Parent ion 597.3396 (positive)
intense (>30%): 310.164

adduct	[2M+Na]+
formula	C15H21N5O
fragments	310.164 C15H21N5NaO+
instrument	Bruker timsTOF Pro 2
collision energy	20 eV
ccs	241.0
